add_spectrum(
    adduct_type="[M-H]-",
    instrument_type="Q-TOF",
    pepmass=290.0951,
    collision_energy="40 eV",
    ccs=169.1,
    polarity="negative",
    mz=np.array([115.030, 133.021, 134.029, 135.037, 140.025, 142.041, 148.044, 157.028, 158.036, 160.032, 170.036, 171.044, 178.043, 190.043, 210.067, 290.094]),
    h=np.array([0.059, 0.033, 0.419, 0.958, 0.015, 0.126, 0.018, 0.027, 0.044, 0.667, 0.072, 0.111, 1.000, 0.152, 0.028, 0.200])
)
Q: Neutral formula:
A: C14H14FN3O3
Q: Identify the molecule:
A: methyl 1-{[(4-fluoro-1H-1,3-benzodiazol-5-yl)formamido]methyl}cyclopropane-1-carboxylate
Q: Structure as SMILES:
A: COC(=O)C1(CNC(=O)c2ccc3[nH]cnc3c2F)CC1
